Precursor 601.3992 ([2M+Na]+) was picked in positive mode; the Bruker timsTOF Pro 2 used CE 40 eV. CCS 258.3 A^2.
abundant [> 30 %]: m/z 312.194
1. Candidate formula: C18H27NO2
